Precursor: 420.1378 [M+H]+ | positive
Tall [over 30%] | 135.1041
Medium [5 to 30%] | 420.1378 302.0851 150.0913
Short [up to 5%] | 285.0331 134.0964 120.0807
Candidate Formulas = C23H21N3O3S (+0.4 ppm), C15H29Cl2FN3O3P (-0.6 ppm), C15H17N9O6 (+0.8 ppm), C23H24ClF2NS (+4.6 ppm); 91 CHNOPSFCl formulas within 5 ppm
Formula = C23H21N3O3S
Rdbe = 15
Name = N-(2-ETHYLPHENYL)-N-METHYL-2-(3-PHENYL-1,2,4-OXADIAZOL-5-YL)BENZENE-1-SULFONAMIDE
Smiles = CCc1ccccc1N(C)S(=O)(=O)c1ccccc1-c1nc(-c2ccccc2)no1
Instrument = Orbitrap ID-X
Collision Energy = NCE 20
